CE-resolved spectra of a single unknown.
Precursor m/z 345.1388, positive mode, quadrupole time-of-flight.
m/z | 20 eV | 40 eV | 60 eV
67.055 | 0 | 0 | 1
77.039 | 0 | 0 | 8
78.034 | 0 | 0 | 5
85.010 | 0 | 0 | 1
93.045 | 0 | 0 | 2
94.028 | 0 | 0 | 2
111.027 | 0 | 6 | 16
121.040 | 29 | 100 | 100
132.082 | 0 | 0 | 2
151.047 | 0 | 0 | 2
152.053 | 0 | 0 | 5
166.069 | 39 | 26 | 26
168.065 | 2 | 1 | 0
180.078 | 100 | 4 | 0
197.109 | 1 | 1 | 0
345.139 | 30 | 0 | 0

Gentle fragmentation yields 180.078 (C8H10N3O2+) as the main ion, while stronger fragmentation makes 121.040 (C6H5N2O+) the main ion.
Q: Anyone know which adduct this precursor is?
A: [M+H]+
Q: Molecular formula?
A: C17H20N4O2S
Q: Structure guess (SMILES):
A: CCc1nc2c(s1)C(N(C)C(=O)C(=O)Nc1cccnc1)CCC2
